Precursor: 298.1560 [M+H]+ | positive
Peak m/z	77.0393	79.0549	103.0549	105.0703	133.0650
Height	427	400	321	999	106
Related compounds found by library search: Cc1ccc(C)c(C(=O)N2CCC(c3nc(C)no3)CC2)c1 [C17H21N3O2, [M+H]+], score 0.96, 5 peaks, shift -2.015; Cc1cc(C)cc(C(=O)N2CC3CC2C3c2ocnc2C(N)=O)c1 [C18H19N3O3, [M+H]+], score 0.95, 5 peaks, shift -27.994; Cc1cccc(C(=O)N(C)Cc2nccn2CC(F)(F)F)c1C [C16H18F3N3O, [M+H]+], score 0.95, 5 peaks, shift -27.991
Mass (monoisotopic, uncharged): 297.1477
Empirical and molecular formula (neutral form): C17H19N3O2
What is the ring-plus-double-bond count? 10
What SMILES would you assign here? Cc1cccc(C(=O)NCc2cc(=O)[nH]c(C3CC3)n2)c1C
Name: N-[(2-cyclopropyl-6-oxo-1,6-dihydropyrimidin-4-yl)methyl]-2,3-dimethylbenzamide
MS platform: Bruker timsTOF Pro 2
Energy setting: 60 eV
